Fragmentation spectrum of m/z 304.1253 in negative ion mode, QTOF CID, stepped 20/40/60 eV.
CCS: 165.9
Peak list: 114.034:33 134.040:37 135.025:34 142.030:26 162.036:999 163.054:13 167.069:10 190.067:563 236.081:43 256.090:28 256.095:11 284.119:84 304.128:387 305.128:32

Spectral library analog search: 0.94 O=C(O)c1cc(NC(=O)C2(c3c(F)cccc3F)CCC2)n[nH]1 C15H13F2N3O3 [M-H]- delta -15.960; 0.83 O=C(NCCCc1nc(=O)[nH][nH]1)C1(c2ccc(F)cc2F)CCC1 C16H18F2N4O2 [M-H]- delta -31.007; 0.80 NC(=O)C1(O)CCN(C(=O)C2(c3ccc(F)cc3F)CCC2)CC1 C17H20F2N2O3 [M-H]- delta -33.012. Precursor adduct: [M-H]-. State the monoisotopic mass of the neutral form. 305.1340. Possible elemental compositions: C13H24ClN3OS (-0.9 ppm), C11H20FN5O2S (+1.3 ppm), C16H17F2N3O (-4.6 ppm), C13H18F3N3O2 (-8.3 ppm); 27 CHNOPSFCl formulas within 10 ppm. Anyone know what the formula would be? C16H17F2N3O. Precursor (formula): C16H16F2N3O-. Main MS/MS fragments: 284.119 C16H15FN3O-; 236.081 C14H10N3O-; 190.067 C11H9FNO-; 162.036 C9H5FNO-; 135.025 C8H4FO-. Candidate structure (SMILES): O=C(NCCc1cn[nH]c1)C1(c2c(F)cccc2F)CCC1.
